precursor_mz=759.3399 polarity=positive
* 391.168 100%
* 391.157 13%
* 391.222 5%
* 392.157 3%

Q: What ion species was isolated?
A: [2M+Na]+
Q: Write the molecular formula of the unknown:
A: C19H21FN6O
Q: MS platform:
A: Bruker timsTOF Pro 2
Q: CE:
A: 20 eV
Q: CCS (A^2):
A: 261.5
